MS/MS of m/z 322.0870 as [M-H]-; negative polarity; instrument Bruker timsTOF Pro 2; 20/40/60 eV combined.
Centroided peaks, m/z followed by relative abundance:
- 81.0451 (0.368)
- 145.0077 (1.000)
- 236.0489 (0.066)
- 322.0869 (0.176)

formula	C14H17N3O4S
smiles	Cn1ccc(S(=O)(=O)Nc2ccc(C(C)(C)C(=O)O)cc2)n1
name	2-methyl-2-[4-(1-methyl-1H-pyrazole-3-sulfonamido)phenyl]propanoic acid
